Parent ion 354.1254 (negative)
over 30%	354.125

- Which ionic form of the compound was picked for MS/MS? [M+Cl]-
- Candidate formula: C13H25N3O4S
- Which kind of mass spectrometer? Orbitrap ID-X
- Which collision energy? NCE 20%
